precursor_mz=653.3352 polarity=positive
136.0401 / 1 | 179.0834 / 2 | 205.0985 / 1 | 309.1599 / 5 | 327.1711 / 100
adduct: [2M+H]+
formula: C19H22N2O3
fragments: 327.1711 C19H23N2O3+; 309.1599 C19H21N2O2+
smiles: Cn1ccc(C(=O)N2CCC(c3ccccc3)C(CO)C2)cc1=O
name: 4-[(3R,4R)-3-(hydroxymethyl)-4-phenylpiperidine-1-carbonyl]-1-methyl-1,2-dihydropyridin-2-one
instrument: Bruker timsTOF Pro 2
collision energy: 40 eV
ccs: 249.9
